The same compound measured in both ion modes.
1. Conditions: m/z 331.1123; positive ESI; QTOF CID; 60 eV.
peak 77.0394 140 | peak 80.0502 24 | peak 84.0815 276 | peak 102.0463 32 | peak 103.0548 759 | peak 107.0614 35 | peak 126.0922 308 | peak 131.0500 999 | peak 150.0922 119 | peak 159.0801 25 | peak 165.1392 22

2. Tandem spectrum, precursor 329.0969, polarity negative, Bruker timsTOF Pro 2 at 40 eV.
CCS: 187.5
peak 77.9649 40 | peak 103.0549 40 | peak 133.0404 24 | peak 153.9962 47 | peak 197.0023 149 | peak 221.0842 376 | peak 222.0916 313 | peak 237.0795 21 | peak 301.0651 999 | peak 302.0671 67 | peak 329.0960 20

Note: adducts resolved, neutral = 330.1050 from 331.1123 as [M+H]+; 330.1042 from 329.0969 as [M-H]-.
What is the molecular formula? C17H18N2O3S
Fragment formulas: from the [M+H]+ precursor, 131.0500 C9H7O+, 103.0548 C8H7+, 102.0463 C8H6+, 77.0394 C6H5+
Propose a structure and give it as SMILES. NS(=O)(=O)c1ccc(NC(=O)c2ccc(C3CCC3)cc2)cc1
